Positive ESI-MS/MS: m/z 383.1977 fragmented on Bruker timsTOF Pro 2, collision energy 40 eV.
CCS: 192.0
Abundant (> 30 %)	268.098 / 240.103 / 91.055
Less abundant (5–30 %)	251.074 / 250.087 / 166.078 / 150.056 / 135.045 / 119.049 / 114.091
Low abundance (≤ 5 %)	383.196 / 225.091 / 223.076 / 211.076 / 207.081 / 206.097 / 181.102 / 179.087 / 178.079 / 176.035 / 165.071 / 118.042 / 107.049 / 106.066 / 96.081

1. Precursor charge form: [M+H]+
2. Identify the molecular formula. C22H26N2O4
3. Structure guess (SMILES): CC1CN(Cc2ccc(C(=O)NCc3ccc(C(=O)O)cc3)cc2)CC(C)O1
